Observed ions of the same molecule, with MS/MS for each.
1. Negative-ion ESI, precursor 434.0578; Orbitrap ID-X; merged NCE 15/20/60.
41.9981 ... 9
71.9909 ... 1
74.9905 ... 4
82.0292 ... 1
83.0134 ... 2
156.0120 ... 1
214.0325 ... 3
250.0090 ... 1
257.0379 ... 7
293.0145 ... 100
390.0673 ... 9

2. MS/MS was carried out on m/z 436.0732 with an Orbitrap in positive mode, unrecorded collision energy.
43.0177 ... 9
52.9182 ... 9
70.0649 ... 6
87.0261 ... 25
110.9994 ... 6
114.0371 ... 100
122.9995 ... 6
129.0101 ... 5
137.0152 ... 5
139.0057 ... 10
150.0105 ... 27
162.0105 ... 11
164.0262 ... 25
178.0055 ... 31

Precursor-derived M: 435.0651 from 434.0578 as [M-H]-, 435.0659 from 436.0732 as [M+H]+.
Question: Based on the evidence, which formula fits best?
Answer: C19H18ClN3O5S
Question: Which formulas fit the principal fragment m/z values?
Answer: from the [M-H]- precursor, 390.0673 C18H17ClN3O3S-, 293.0145 C13H10ClN2O2S-, 41.9981 CNO-
Question: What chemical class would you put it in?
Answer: Carboxylic acids and derivatives / Amino acids, peptides, and analogues
Question: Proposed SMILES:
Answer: Cc1onc(-c2ccccc2Cl)c1C(=O)NC1C(=O)N2C1SC(C)(C)C2C(=O)O
Question: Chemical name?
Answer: cloxacillin
